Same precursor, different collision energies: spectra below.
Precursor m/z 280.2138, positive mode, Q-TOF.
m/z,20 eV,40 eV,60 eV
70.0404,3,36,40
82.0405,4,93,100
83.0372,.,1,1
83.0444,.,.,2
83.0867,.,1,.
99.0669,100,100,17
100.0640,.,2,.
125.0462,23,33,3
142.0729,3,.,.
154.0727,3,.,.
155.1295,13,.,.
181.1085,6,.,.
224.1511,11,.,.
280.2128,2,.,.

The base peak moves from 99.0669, C3H7N4+, at the lowest energy to 82.0405, C3H4N3+, at the highest.
{"adduct": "[M+H]+", "fragments": "224.1511 C10H18N5O+, 155.1295 C7H15N4+, 125.0462 C4H5N4O+, 99.0669 C3H7N4+, 82.0405 C3H4N3+, 70.0404 C2H4N3+", "formula": "C14H25N5O", "smiles": "CC1(CCNC(=O)NCc2ncnn2C(C)(C)C)CC1"}
